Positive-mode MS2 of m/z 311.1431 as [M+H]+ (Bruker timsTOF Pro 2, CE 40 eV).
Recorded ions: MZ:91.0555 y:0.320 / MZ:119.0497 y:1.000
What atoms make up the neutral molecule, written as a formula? C15H22N2O3S
Propose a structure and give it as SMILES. Cc1ccc(C(=O)N2CCC(N(C)S(C)(=O)=O)CC2)cc1
